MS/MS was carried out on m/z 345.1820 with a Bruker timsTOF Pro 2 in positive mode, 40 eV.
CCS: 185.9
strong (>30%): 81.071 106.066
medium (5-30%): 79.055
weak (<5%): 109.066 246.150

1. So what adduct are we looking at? [M+H]+
2. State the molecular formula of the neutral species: C19H24N2O4
3. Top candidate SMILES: COC(=O)C1CCC(Nc2ccc(CC3CC(=O)NC3=O)cc2)CC1
